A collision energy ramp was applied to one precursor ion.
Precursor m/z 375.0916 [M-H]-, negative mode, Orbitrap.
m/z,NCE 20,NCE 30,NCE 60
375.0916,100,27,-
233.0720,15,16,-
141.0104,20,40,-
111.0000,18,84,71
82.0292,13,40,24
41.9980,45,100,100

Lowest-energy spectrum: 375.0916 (C19H17ClFN2O3-) on top. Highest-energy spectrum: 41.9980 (CNO-) on top.
Fragments	82.0292 C4H4NO-, 41.9980 CNO-
Formula	C19H18ClFN2O3
Smiles	COc1ccc(Cl)cc1C(=O)NCC1CC(=O)N(c2ccc(F)cc2)C1
